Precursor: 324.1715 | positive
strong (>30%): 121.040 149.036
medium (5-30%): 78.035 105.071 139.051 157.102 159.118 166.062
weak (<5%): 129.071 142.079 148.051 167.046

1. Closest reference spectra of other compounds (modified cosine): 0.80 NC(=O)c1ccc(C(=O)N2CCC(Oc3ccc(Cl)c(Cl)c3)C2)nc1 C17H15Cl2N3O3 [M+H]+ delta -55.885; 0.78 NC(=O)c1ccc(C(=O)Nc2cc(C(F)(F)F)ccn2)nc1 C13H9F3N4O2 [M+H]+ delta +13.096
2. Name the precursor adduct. [M+H]+
3. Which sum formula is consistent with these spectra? C19H21N3O2
4. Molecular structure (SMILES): Cc1cccc(C2(NC(=O)c3ccc(C(N)=O)nc3)CCCC2)c1
5. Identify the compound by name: N5-[1-(3-methylphenyl)cyclopentyl]pyridine-2,5-dicarboxamide
6. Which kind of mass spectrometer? Bruker timsTOF Pro 2
7. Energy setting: 40 eV
8. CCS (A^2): 184.8
